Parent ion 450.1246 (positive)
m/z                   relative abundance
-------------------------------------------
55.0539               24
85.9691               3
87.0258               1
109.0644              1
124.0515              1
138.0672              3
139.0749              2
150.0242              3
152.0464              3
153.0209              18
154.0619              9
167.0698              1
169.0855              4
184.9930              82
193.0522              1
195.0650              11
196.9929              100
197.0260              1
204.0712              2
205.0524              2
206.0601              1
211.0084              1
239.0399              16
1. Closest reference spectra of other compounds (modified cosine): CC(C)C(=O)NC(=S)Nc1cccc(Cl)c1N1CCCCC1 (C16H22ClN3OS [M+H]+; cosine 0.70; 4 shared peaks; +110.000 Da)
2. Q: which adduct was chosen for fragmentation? [M+H]+
3. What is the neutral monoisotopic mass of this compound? 449.1176
4. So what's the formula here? C21H24ClN3O4S
5. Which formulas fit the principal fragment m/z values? 196.9929 C8H6ClN2S+, 184.9930 C7H6ClN2S+, 55.0539 C4H7+
6. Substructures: amide, methoxy, aniline nitrogen, benzene ring, pyrrolidine, aryl chloride
7. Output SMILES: COc1cc(C(=O)NC(=S)Nc2cccc(Cl)c2N2CCCC2)cc(OC)c1OC
8. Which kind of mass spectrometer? Orbitrap ID-X
9. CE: 60% (normalized)
